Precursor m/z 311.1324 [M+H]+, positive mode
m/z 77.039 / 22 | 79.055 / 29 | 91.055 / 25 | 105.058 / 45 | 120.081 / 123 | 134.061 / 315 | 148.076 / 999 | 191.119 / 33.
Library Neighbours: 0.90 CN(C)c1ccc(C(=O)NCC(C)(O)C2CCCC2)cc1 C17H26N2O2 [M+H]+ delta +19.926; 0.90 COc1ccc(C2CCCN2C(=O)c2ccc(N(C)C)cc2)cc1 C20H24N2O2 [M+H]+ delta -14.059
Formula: C14H16F2N4O2
Smiles: CN(C)c1ccc(C(=O)NC(C)c2noc(C(F)F)n2)cc1
Instrument: Bruker timsTOF Pro 2
Collision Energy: 40 eV
Ccs: 171.5
